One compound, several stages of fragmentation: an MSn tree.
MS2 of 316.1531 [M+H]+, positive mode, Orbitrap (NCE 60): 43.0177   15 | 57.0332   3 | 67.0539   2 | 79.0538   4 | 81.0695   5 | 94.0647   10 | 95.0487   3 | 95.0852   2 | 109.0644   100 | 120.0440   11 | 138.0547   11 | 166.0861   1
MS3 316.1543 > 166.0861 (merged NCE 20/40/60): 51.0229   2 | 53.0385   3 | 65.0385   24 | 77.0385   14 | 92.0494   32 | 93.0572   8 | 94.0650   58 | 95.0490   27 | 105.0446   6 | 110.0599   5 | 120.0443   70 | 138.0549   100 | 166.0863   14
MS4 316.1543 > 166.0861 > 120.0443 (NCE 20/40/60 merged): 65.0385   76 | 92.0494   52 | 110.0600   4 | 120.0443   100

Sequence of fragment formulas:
C18H22NO4+ -(C9H10O2)-> C9H12NO2+ -(C2H6O)-> C7H6NO+
formula: C18H21NO4
smiles: CCOC(=O)c1ccc(NC(=O)CCc2ccc(CC)o2)cc1
